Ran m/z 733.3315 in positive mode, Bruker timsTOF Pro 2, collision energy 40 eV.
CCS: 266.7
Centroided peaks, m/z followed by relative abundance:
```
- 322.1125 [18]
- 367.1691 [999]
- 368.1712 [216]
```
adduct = [2M+H]+
formula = C18H26N2O4S
precursor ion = C36H53N4O8S2+
